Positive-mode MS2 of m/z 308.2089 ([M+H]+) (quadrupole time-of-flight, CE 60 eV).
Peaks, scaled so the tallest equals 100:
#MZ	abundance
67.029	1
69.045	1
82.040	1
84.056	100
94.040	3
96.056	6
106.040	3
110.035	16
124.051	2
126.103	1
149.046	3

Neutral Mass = 307.2008
Candidate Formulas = C15H25N5O2 (+2.6 ppm), C14H30ClN3O2 (-3.4 ppm), C14H29NO6 (+7.0 ppm), C12H29N5O2S (-8.4 ppm); 9 CHNOPSFCl formulas within 10 ppm
Formula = C15H25N5O2
Fragments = 110.035 C4H4N3O+; 96.056 C4H6N3+; 84.056 C3H6N3+
Smiles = CC(C)n1nccc1NC(=O)CNC(=O)NC1CCCCC1
Name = 2-[(cyclohexylcarbamoyl)amino]-N-[1-(propan-2-yl)-1H-pyrazol-5-yl]acetamide
